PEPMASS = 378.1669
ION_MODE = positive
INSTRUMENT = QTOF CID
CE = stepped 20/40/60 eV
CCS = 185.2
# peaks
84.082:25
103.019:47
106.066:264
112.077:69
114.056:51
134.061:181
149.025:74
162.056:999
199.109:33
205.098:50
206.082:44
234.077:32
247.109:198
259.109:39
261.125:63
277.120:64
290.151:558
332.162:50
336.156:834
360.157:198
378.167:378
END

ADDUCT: [M+H]+
PRECURSOR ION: C18H24N3O6+
FORMULA: C18H23N3O6
GROUPS: carboxylic acid, amide, benzene ring, morpholine
SMILES: CNC(=O)c1cccc(C(=O)N2CCOC(CN(CC(=O)O)C(C)=O)C2)c1
NAME: 2-[N-({4-[3-(methylcarbamoyl)benzoyl]morpholin-2-yl}methyl)acetamido]acetic acid
